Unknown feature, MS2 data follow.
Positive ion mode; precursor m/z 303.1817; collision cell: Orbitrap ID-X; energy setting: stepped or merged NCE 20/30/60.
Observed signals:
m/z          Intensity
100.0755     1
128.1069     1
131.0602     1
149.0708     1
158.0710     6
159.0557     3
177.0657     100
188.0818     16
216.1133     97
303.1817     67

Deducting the [M+H]+ adduct from the precursor gives 303.1817 - 1.0073 = 302.1744 Da.
5 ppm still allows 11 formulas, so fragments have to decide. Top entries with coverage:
C8H24ClFN8O -0.5 ppm, 51%
C16H22N4O2 +0.5 ppm, 100%
C13H23FN4O3 -3.3 ppm, 1%
C11H23ClN8 +3.3 ppm, 96%
C11H22F4N4O +4.8 ppm, 44%
m/z 100.0755: C5H10NO+ (C16H22N4O2); unassigned (C11H23ClN8).
Record: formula C16H22N4O2; mass accuracy +0.5 ppm; RDBE 8; chosen by fragment support.
Main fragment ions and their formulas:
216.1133 C12H14N3O+, loss of morpholine (C4H9NO)
188.0818 C10H10N3O+, loss of C6H13NO
158.0710 C9H8N3+, loss of C7H15NO2
Cleaved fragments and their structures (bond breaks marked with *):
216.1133 *CCCNC(=O)c1cn2ccc(C)cc2n1
188.0818 *CNC(=O)c1cn2ccc(C)cc2n1
The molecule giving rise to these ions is Cc1ccn2cc(C(=O)NCCCN3CCOCC3)nc2c1 (C16H22N4O2).
